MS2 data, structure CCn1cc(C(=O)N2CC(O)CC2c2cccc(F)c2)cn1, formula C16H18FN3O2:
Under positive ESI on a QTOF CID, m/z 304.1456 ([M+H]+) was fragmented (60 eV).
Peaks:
mz:95.0244 ab:100
mz:123.0556 ab:6
mz:68.0129 ab:5
mz:122.0737 ab:5
mz:184.0604 ab:5
mz:217.0875 ab:4
mz:81.0444 ab:3
CCS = 169.3
